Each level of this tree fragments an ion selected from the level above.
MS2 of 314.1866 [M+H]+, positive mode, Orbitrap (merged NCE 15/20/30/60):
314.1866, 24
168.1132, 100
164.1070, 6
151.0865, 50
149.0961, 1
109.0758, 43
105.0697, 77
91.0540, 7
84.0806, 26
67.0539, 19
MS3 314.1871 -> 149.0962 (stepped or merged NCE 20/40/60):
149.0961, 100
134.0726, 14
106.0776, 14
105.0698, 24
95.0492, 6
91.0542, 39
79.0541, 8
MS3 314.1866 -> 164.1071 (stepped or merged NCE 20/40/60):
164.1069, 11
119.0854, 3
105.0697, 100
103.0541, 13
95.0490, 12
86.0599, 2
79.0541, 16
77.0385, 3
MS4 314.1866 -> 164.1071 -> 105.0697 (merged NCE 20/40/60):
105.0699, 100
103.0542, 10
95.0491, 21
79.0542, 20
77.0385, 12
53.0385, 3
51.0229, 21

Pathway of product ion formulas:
C18H24N3O2+ -(C8H11N3O)-> C10H13O+
C18H24N3O2+ -(C8H10N2O)-> C10H14NO+ -(C2H5NO)-> C8H9+
Question: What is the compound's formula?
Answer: C18H23N3O2
Question: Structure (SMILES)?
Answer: C1CCCC1(NC(=O)CC(C)c1ccccc1)c1noc(C)n1
